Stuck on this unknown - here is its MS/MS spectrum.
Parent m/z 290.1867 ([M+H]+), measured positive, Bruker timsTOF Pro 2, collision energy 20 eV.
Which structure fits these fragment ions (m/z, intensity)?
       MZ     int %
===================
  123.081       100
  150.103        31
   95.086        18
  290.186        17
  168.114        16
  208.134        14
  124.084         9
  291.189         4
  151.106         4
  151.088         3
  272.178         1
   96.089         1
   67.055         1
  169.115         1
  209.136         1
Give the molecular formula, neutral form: C16H23N3O2
Please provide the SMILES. Cn1cc(C2OCCC2NC(=O)C2=CCCCCC2)cn1
